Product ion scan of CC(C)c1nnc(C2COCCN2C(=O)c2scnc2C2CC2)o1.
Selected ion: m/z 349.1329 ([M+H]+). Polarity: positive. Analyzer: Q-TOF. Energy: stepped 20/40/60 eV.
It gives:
strong (>30%):
152.0171 [C7H6NOS+]	124.0219 [C6H6NS+]	97.0112
medium (5-30%):
349.1323 [C16H21N4O3S+]
weak (<5%):
80.0502 [C5H6N+]	237.0706 [C11H13N2O2S+]
